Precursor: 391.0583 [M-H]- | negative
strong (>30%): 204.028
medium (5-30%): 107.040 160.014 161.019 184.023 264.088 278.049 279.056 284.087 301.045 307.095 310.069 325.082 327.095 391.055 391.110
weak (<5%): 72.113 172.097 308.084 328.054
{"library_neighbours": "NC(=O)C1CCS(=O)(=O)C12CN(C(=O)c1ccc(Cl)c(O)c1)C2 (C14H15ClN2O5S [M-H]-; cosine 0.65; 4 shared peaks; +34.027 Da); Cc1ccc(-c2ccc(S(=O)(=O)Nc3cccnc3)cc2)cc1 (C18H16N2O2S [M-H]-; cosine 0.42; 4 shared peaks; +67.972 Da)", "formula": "C15H15F3N2O5S", "precursor_ion": "C15H14F3N2O5S-", "fragments": "327.095 C15H14F3N2O3-, 325.082 C15H12F3N2O3-, 278.049 C13H12NO4S-, 204.028 C8H5F3NO2-, 160.014 C7H3F3O-", "neutral_losses": "O2S (sulfur dioxide) to 327.095", "smiles": "NC(=O)C1CCS(=O)(=O)C12CN(C(=O)c1ccc(C(F)(F)F)c(O)c1)C2", "instrument": "Bruker timsTOF Pro 2", "collision_energy": "stepped 20/40/60 eV", "ccs": "188.5"}
